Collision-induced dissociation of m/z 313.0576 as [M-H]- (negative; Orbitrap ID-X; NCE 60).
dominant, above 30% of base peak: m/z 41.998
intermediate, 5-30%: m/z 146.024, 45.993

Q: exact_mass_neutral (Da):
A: 314.0651
Q: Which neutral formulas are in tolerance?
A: C14H10N4O5 (-0.8 ppm), C13H16FN2O2PS (-1.7 ppm), C7H15F5N4S2 (-3.0 ppm), C15H11FN4OS (+3.6 ppm), C7H7F5N8O (-4.5 ppm); 35 CHNOPSFCl formulas within 5 ppm
Q: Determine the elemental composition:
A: C14H10N4O5
Q: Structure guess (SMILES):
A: O=C1CN(N=Cc2ccc(-c3ccc([N+](=O)[O-])cc3)o2)C(=O)N1
Q: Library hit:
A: dantrolene
